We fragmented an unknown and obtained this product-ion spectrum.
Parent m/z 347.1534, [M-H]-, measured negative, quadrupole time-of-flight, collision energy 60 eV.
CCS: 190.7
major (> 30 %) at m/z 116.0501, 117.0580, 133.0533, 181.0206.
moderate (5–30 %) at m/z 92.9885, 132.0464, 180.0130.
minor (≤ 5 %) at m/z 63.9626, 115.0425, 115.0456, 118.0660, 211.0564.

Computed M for [M-H]-: 347.1534 + 1.0073 = 348.1607
Candidates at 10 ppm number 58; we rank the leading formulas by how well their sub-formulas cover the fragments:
C17H24N4O2S -3.8 ppm, 94%
C18H25N2O3P +1.1 ppm, 90%
C9H25FN6O5S +4.5 ppm, 83%
C11H22FN8O2P +5.6 ppm, 83%
C9H26ClFN8OS -4.6 ppm, 79%
C18H25N2O3P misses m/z 63.9626; C17H24N4O2S gets it as O2S-.
C17H24N4O2S is favoured by the fragmentation data (-3.8 ppm; RDBE 8).
Peak-by-peak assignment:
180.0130 C8H6NO2S-, loss of C9H17N3
117.0580 C8H7N-, loss of C9H16N3O2S
116.0501 C8H6N-, loss of C9H17N3O2S
115.0425 C8H5N-, loss of C9H18N3O2S
92.9885 CH3NO2S-, loss of C16H20N3
Q: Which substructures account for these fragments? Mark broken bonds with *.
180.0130 *N1CCc2cc(S(*)(=O)=O)ccc21
117.0580 *c1ccc2c(c1)CCN2*
116.0501 *c1ccc2c(c1)CCN2*
115.0425 *c1ccc2c(c1)CCN2*
Record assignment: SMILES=CNS(=O)(=O)c1ccc2c(c1)CCN2Cc1c[nH]nc1C(C)(C)C; formula=C17H24N4O2S
